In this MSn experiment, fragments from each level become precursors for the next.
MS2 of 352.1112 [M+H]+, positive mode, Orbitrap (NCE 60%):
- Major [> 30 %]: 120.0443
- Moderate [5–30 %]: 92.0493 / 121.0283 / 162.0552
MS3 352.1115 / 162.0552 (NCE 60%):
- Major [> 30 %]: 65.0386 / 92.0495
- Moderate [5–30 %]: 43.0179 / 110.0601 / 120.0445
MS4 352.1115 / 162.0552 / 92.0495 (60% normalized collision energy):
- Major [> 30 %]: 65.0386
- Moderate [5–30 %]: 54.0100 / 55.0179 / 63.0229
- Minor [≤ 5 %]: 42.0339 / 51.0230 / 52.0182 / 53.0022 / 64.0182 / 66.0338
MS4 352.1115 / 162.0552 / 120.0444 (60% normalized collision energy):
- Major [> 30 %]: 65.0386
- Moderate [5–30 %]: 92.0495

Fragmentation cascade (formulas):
C19H18N3O2S+, minus C10H10N2S gives C9H8NO2+, minus C3H2O2 gives C6H6N+
C19H18N3O2S+, minus C10H10N2S gives C9H8NO2+, minus C2H2O gives C7H6NO+
{"formula": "C19H17N3O2S", "class": "Anilides", "name": "4-(Acetylamino)-N-[2-amino-5-(2-thienyl)phenyl]benzamide", "smiles": "CC(=O)Nc1ccc(C(=O)Nc2cc(-c3cccs3)ccc2N)cc1"}
